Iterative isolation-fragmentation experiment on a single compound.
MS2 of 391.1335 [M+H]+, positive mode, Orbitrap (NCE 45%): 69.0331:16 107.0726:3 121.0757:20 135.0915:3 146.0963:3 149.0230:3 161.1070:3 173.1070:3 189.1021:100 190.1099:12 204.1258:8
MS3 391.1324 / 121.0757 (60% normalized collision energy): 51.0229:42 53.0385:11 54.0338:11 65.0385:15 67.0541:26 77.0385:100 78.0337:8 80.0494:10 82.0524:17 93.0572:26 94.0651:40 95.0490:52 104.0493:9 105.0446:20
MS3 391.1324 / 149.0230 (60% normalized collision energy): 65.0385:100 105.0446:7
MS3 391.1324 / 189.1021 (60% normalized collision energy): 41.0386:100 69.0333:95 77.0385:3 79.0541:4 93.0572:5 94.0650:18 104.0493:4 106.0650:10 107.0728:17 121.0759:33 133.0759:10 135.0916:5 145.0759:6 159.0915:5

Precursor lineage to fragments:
C19H23N2O5S+, minus C12H14O5S gives C7H9N2+
C19H23N2O5S+, minus C8H10O4S gives C11H13N2O+
FORMULA	C19H22N2O5S
SMILES	COc1ccc(S(=O)(=O)Nc2ccc(N3CCCC3=O)c(C)c2)cc1OC
